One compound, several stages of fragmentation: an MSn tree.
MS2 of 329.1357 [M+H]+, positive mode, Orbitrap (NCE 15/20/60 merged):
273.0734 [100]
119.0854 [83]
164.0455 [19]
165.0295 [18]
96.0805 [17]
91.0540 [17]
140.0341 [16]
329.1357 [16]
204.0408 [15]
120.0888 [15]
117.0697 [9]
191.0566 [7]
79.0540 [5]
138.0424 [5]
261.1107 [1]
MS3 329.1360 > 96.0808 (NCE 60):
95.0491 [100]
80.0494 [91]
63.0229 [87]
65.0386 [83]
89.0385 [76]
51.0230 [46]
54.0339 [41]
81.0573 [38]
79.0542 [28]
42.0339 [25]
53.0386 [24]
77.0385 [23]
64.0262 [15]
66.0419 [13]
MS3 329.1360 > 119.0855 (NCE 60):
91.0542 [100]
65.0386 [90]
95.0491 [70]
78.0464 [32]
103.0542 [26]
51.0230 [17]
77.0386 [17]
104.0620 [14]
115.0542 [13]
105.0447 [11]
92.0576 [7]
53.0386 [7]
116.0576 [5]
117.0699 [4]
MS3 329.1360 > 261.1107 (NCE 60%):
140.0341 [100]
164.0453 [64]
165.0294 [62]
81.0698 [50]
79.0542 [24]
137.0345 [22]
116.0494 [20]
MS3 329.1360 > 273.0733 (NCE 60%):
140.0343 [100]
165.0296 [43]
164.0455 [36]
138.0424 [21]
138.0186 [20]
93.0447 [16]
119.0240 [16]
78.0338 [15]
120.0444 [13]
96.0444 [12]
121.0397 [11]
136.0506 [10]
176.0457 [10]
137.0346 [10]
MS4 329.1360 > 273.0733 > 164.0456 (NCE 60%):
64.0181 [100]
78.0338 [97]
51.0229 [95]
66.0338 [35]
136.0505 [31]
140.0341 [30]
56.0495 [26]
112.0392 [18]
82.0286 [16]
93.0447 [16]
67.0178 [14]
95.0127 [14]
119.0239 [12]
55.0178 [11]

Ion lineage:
C15H17N6O3+ -(C4H8)-> C11H9N6O3+
formula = C15H16N6O3
name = IOX4
smiles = CC(C)(C)OC(=O)c1ccc(-n2[nH]cc(-n3ccnn3)c2=O)nc1
